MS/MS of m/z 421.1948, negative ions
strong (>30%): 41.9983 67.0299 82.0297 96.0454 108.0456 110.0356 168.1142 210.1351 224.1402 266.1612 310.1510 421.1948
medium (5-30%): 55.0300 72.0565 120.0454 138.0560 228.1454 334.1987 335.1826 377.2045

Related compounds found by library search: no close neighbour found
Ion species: [M-H]-
Monoisotopic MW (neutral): 422.2026
Molecular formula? C17H26N8O5
Identify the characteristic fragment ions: 41.9983 = cyanate
Class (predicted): Carboxylic acids and derivatives
Pathway/superclass/class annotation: Carbohydrates / Nucleosides / Pyrimidine nucleos(t)ides
Structure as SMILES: CN(CCC(N)CC(=O)NC1C=CC(n2ccc(N)nc2=O)OC1C(=O)O)C(=N)N
Q: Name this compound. Blasticidin S
MS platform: Orbitrap ID-X, MSn scans merged into one pseudo-MS2
Which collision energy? merged NCE 20/30/40/60
